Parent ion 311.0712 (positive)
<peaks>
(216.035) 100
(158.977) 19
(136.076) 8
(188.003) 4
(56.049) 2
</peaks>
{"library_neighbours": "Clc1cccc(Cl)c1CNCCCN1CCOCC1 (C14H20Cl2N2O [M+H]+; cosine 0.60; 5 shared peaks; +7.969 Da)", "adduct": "[M+H]+", "neutral_mass": "310.0640", "formula": "C15H16Cl2N2O", "groups": "secondary amine; benzene ring; pyridine; aryl chloride", "smiles": "Clc1cccc(CNCCCOc2ccccn2)c1Cl", "name": "N-(2,3-dichlorobenzyl)-3-(pyridin-2-yloxy)propan-1-amine", "instrument": "Orbitrap ID-X", "collision_energy": "NCE 30"}
